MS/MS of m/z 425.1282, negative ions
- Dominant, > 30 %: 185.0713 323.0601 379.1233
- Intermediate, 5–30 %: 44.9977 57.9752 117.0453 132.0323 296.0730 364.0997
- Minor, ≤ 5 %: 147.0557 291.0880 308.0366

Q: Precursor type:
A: [M+HCOO]-
Q: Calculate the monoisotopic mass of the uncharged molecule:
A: 380.1307
Q: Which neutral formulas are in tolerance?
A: C15H26ClF4O2P (+1.3 ppm), C20H20N4O2S (-1.8 ppm), C11H19F2N8O3P (+3.7 ppm), C11H20F4N4O6 (-5.0 ppm); 65 CHNOPSFCl formulas within 5 ppm
Q: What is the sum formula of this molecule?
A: C20H20N4O2S
Q: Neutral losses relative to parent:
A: CH2O2 (formic acid from the adduct) to 379.1233
Q: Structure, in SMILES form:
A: s1c(-c2ccc(NC(=O)C3CC3)cc2)nnc1N(C)c1ccc(OC)cc1
Q: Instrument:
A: Orbitrap ID-X
Q: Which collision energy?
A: NCE 15/20/60 merged
